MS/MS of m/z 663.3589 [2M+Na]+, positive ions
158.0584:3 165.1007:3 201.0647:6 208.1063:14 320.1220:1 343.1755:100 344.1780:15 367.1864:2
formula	C16H24N4O3
fragments	208.1063 C8H15N3NaO2+; 201.0647 C11H9N2O2+; 158.0584 C8H9NNaO+
smiles	CC(=O)NC1CCCN(C(=O)NCc2c(C)cc(C)[nH]c2=O)C1
instrument	Bruker timsTOF Pro 2
collision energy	20/40/60 eV combined
ccs	250.2
